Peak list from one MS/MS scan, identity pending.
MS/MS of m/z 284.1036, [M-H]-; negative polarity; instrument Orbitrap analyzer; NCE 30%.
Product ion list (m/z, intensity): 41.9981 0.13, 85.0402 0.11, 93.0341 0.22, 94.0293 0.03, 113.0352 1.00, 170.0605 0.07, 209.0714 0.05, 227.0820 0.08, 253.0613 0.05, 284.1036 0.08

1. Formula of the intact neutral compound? C15H15N3O3
2. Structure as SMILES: CNC(=O)CNC(=O)c1ccnc(Oc2ccccc2)c1
